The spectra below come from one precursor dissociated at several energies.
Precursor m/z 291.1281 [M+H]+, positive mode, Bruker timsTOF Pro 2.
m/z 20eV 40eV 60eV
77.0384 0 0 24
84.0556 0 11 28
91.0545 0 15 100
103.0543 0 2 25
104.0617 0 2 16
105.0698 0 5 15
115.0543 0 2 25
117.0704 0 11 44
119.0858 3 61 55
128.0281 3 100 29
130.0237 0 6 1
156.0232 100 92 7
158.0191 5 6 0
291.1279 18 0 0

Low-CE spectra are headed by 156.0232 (C5H6N3OS+); high-CE spectra are headed by 91.0545 (C7H7+).
1. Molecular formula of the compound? C14H18N4OS
2. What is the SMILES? Cc1ccccc1CCNC(=O)CSc1nncn1C
3. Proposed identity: 2-[(4-methyl-4H-1,2,4-triazol-3-yl)sulfanyl]-N-[2-(2-methylphenyl)ethyl]acetamide
